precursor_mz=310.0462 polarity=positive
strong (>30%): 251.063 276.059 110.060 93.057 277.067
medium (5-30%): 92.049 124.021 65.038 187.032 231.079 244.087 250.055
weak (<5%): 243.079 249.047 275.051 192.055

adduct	[M+H]+
formula	C16H11N3S2
fragments	187.032 C10H7N2S+, 124.021 C6H6NS+, 93.057 C6H7N+, 92.049 C6H6N+
smiles	N#Cc1ccc(-c2cccs2)nc1SCc1ccccn1
instrument	Orbitrap ID-X
collision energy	NCE 60
